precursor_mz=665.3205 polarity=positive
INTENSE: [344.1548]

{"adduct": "[2M+Na]+", "formula": "C17H21F2N3O", "instrument": "Bruker timsTOF Pro 2", "collision_energy": "20/40/60 eV combined", "ccs": "250.1"}
